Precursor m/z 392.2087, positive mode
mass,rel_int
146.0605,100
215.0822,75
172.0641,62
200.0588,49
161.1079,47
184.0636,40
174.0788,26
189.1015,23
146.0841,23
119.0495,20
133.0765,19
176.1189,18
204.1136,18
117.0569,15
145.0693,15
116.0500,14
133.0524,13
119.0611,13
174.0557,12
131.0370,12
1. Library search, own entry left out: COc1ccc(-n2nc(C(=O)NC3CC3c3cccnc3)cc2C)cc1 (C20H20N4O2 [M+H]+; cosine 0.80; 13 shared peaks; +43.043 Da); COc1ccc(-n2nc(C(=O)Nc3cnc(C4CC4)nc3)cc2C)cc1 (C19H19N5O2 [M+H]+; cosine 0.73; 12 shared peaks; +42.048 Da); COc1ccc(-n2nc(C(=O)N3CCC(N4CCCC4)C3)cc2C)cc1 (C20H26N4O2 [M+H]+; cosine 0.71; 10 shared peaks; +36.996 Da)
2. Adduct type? [M+H]+
3. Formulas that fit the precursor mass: C22H25N5O2 (+1.5 ppm), C10H28F2N9O3P (-1.7 ppm), C16H27F2N5O4 (-4.3 ppm), C20H24F3N5 (+7.8 ppm); 64 CHNOPSFCl formulas within 10 ppm
4. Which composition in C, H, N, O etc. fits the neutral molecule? C22H25N5O2
5. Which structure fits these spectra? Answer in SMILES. COc1ccc(-n2nc(C(=O)Nc3ccc(N4CCCCC4)cn3)cc2C)cc1
6. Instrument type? Bruker timsTOF Pro 2
7. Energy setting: 60 eV
8. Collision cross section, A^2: 202.8
